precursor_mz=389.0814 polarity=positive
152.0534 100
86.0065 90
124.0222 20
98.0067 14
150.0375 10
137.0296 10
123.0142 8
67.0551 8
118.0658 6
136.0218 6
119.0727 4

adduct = [M+H]+
candidate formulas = C26H12O4 (+1.5 ppm), C18H13F5O4 (+1.9 ppm), C16H18F2N2O3S2 (+3.7 ppm), C12H16ClF3N4O5 (-5.2 ppm); 206 CHNOPSFCl formulas within 10 ppm
formula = C16H18F2N2O3S2
fragments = 152.0534 C8H10NS+, 150.0375 C8H8NS+, 137.0296 C7H7NS+
groups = sulfonamide; benzene ring; thiazole
smiles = O=S(=O)(NC1(c2nccs2)CCCC1)c1ccc(OCC(F)F)cc1
instrument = Bruker timsTOF Pro 2
collision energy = 60 eV
ccs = 186.6
